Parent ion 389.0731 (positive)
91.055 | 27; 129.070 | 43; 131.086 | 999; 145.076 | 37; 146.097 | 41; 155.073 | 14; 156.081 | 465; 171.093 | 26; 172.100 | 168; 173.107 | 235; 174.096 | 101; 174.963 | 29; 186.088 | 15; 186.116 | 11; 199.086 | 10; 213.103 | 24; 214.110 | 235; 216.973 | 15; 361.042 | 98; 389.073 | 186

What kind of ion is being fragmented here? [M+H]+
What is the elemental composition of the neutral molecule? C19H17ClN2O3S
Predicted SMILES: O=S(=O)(Cc1nc(C2CCCc3ccccc32)no1)c1ccc(Cl)cc1
MS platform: Bruker timsTOF Pro 2
Energy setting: 20 eV
CCS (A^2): 191.2
